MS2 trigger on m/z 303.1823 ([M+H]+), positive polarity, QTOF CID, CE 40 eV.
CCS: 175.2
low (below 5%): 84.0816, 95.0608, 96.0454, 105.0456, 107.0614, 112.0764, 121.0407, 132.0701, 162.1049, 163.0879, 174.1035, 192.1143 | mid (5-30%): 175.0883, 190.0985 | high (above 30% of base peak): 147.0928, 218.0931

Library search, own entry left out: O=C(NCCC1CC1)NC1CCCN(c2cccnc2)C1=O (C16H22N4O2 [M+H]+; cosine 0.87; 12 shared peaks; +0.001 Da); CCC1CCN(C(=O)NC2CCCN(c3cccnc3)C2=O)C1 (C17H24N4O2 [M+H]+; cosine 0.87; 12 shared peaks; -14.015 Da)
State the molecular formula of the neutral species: C16H22N4O2
MS2 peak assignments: 218.0931 C11H12N3O2+; 175.0883 C10H11N2O+; 147.0928 C9H11N2+
Can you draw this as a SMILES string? c1ncccc1N1CCCC(NC(=O)N(C)CC2CC2)C1=O
